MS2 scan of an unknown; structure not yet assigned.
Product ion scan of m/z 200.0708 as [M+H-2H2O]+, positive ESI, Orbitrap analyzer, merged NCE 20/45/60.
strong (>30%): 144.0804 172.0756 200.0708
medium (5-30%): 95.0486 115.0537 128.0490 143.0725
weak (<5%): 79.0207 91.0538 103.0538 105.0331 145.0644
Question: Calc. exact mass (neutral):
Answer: 235.0845
Question: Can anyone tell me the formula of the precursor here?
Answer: C12H10NO2+
Question: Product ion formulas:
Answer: 172.0756 C11H10NO+, 145.0644 C10H9O+, 144.0804 C10H10N+, 143.0725 C10H9N+, 128.0490 C9H6N+, 105.0331 C7H5O+, 95.0486 C6H7O+, 91.0538 C7H7+
Question: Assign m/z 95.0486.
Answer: C6H7O+
Question: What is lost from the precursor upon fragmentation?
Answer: CO (carbon monoxide) to 172.0756
Question: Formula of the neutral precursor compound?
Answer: C12H13NO4
Question: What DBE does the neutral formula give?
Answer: 7
Question: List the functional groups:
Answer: carboxylic acid; lactam; methoxy; benzene ring
Question: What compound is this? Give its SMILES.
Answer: COc1cccc(N2CC(C(=O)O)CC2=O)c1
